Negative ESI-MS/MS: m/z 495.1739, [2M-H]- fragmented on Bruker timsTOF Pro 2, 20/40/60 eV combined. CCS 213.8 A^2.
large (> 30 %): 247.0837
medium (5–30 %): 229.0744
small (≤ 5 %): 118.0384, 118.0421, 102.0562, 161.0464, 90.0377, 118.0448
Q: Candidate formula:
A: C11H12N4O3
Q: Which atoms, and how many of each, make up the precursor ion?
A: C22H23N8O6-
Q: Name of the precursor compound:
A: 4-[(1H-1,2,3-benzotriazol-5-yl)formamido]butanoic acid
Q: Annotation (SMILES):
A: O=C(O)CCCNC(=O)c1ccc2[nH]nnc2c1
